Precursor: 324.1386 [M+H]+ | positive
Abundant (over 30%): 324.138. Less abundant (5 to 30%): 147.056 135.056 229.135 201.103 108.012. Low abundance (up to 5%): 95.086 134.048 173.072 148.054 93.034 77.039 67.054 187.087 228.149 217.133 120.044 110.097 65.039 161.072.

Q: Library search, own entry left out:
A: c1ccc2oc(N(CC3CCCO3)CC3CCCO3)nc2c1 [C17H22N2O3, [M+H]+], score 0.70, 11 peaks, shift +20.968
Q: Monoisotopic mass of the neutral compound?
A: 323.1304
Q: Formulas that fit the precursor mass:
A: C12H22FN3O4S (-0.6 ppm), C15H21N3O3S (+3.0 ppm), C17H19F2NO3 (-6.1 ppm), C16H22NO4P (+8.3 ppm), C15H18FN3O4 (+9.9 ppm); 42 CHNOPSFCl formulas within 10 ppm
Q: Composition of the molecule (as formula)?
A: C15H21N3O3S
Q: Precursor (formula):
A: C15H22N3O3S+
Q: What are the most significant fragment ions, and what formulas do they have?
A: 229.135 C14H17N2O+, 201.103 C12H13N2O+, 173.072 C10H9N2O+, 147.056 C8H7N2O+, 135.056 C7H7N2O+, 134.048 C7H6N2O+, 108.012 C2H6NO2S+, 95.086 C7H11+
Q: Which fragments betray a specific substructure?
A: 77.039 = phenyl
Q: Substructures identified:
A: sulfonamide, benzene ring, piperidine
Q: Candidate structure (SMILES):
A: CS(=O)(=O)NCCC1CCCCN1c1nc2ccccc2o1
Q: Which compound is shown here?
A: N-{2-[1-(1,3-benzoxazol-2-yl)piperidin-2-yl]ethyl}methanesulfonamide
Q: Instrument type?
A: Bruker timsTOF Pro 2
Q: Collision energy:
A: stepped 20/40/60 eV
Q: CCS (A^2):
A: 171.3
